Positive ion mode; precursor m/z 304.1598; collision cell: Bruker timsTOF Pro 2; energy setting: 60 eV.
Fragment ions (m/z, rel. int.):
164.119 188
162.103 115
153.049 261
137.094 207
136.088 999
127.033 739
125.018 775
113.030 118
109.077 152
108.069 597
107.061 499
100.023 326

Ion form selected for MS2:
[M+H]+
Formula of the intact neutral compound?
C15H21N5S
Resolved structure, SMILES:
Cc1cc(N2CCCN(c3nc(C)cs3)CC2)nc(C)n1
